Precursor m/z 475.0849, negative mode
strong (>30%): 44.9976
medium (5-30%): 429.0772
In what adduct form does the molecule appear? [M+HCOO]-
What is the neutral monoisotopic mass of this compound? 430.0866
Which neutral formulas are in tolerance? C14H18ClF3N4O6 (0.0 ppm), C20H19ClN4O3S (+0.1 ppm), C10H17ClF2N10O3S (+1.1 ppm), C13H10F4N10O3 (-1.5 ppm), C16H17F6N2O3P (-3.3 ppm); 161 CHNOPSFCl formulas within 5 ppm
So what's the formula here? C20H19ClN4O3S
Give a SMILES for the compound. COC(=O)CC1N=C(c2ccc(Cl)cc2)c2c(sc(CO)c2C)-n2c(C)nnc21
Which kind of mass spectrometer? Orbitrap ID-X
Energy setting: NCE 15
